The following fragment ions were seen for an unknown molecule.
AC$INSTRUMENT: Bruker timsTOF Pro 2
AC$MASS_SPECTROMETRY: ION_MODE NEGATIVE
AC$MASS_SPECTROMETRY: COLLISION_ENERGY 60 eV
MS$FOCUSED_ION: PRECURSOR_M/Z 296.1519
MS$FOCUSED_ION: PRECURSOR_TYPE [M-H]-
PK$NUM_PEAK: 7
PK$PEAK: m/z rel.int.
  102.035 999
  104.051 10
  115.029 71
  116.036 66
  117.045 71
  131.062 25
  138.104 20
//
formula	C16H19N5O
smiles	CC(C)C(NC(=O)CNc1ccc(C#N)cc1)c1ncc[nH]1
